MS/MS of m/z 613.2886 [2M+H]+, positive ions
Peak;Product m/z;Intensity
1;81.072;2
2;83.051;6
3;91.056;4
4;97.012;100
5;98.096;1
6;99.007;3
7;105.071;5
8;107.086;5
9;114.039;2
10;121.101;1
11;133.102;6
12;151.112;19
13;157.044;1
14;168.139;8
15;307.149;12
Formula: C16H22N2O2S
Smiles: O=C(NCc1cccs1)NC1C2CCOC2C12CCCC2
Instrument: Bruker timsTOF Pro 2
Collision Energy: 60 eV
Ccs: 247.4
